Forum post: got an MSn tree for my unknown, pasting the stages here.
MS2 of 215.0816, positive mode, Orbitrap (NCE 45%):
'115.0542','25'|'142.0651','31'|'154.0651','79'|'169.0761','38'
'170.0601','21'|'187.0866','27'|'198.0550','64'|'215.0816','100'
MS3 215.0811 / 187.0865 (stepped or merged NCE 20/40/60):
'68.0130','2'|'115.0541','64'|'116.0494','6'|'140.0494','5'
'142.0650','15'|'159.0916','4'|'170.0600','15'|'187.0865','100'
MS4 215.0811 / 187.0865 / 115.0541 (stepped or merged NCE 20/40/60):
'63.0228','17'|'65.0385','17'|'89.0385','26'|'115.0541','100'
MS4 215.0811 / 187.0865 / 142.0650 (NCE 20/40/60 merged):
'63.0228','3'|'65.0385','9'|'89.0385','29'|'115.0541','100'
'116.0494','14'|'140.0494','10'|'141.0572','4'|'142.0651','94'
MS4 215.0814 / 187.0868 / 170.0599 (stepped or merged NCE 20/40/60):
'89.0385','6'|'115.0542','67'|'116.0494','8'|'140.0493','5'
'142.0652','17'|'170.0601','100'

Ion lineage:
C12H11N2O2+, minus CO gives C11H11N2O+, minus CH3NO gives C10H8N+
C12H11N2O2+, minus CO gives C11H11N2O+, minus H3N gives C11H8NO+
Adduct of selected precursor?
[M+H]+
Which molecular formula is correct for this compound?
C12H10N2O2
Structural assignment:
Nc1ncc(C(=O)O)cc1-c1ccccc1
